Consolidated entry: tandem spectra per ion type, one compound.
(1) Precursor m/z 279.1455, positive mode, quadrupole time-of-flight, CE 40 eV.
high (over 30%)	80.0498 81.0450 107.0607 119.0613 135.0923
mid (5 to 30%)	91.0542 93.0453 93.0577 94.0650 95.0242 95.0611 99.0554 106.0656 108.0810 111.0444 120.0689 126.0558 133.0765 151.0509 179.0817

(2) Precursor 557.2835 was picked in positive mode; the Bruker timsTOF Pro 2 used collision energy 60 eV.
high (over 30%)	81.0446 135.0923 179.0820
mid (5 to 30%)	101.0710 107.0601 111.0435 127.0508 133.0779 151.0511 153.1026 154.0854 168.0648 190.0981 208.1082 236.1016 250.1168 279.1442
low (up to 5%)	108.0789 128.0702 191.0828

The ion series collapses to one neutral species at 278.1382 from 279.1455 as [M+H]+; 278.1381 from 557.2835 as [2M+H]+.
formula: C13H18N4O3
fragments: from the [M+H]+ precursor, 135.0923 C8H11N2+; 119.0613 C7H7N2+; 107.0607 C6H7N2+; 81.0450 C4H5N2+; 80.0498 C5H6N+
name: 3-methyl-1-[(2R,3R)-2-(1H-pyrazol-4-yl)oxane-3-carbonyl]imidazolidin-4-one
smiles: C1N(C)C(=O)CN1C(=O)C1CCCOC1c1cn[nH]c1
